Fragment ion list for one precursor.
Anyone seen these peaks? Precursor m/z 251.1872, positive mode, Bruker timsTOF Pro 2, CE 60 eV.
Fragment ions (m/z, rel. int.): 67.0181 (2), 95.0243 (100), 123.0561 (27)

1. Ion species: [M+H]+
2. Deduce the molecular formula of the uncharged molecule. C13H22N4O
3. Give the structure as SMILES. CCn1ccc(C(=O)NCC(C2CC2)N(C)C)n1
